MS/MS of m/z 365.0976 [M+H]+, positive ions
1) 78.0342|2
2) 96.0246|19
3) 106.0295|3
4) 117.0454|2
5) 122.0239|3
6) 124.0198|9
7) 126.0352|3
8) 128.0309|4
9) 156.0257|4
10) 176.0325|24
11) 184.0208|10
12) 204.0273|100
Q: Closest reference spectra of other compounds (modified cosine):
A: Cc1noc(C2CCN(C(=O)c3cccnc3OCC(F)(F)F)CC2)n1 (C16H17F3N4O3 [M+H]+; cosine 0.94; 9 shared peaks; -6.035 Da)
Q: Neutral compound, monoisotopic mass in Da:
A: 364.0896
Q: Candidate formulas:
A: C15H11F3N6O2 (+2.1 ppm), C11H19F3N2O6S (-3.5 ppm), C9H13F5N6O4 (-4.2 ppm); 136 CHNOPSFCl formulas within 10 ppm
Q: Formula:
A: C15H11F3N6O2
Q: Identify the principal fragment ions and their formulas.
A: 204.0273 C8H5F3NO2+, 184.0208 C8H4F2NO2+, 176.0325 C7H5F3NO+
Q: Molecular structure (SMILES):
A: O=C(Nc1cccc(-n2cnnn2)c1)c1cccnc1OCC(F)(F)F
Q: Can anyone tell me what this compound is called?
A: N-[3-(1H-1,2,3,4-tetrazol-1-yl)phenyl]-2-(2,2,2-trifluoroethoxy)pyridine-3-carboxamide
Q: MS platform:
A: Bruker timsTOF Pro 2
Q: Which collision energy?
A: 40 eV
Q: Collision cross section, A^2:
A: 185.7
